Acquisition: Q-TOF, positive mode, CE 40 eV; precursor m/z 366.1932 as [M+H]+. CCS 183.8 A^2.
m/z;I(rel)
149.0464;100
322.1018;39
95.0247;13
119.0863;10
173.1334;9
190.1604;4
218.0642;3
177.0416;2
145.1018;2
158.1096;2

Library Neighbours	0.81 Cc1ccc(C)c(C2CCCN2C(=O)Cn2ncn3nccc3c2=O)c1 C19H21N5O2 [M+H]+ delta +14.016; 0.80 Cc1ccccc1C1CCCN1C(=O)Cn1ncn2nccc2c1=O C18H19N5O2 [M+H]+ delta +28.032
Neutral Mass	365.1852
Candidate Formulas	C14H28ClF4N3O (+0.6 ppm), C20H23N5O2 (+2.0 ppm), C17H33ClNO3P (-7.5 ppm), C14H28ClN5O4 (+8.1 ppm), C17H24F5N3 (-8.5 ppm); 41 CHNOPSFCl formulas within 10 ppm
Formula	C20H23N5O2
Smiles	Cc1cccc(C2CCCCN2C(=O)Cn2ncn3nccc3c2=O)c1C
Name	5-{2-[2-(2,3-dimethylphenyl)piperidin-1-yl]-2-oxoethyl}-4H,5H-pyrazolo[1,5-d][1,2,4]triazin-4-one
